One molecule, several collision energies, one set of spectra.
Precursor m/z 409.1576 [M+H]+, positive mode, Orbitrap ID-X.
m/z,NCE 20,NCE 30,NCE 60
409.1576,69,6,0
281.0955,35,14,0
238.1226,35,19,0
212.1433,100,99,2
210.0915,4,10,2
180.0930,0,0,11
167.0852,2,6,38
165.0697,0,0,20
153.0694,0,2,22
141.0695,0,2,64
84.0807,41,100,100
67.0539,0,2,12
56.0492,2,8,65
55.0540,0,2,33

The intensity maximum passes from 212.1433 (C15H18N+) at low energy to 84.0807 (C5H10N+) at high energy.
{"fragments": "281.0955 C13H17N2O3S+; 238.1226 C16H16NO+; 212.1433 C15H18N+; 210.0915 C14H12NO+; 167.0852 C13H11+; 165.0697 C13H9+; 84.0807 C5H10N+; 67.0539 C5H7+", "formula": "C23H24N2O3S", "smiles": "c12ccccc1c(C1CCN(C(=O)Nc3cccc(S(C)(=O)=O)c3)CC1)ccc2"}
